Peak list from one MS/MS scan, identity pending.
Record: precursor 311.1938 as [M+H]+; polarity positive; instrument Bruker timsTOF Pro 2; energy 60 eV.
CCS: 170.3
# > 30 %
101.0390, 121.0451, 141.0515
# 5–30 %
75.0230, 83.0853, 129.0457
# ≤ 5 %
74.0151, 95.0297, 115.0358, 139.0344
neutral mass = 310.1857
fragments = 141.0515 C8H7F2+, 121.0451 C8H6F+, 101.0390 C8H5+, 83.0853 C6H11+, 75.0230 C6H3+
formula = C17H24F2N2O
rdbe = 6
groups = urea; benzene ring; aryl fluoride
smiles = CCN(C(=O)NCCc1c(F)cccc1F)C1CCCCC1
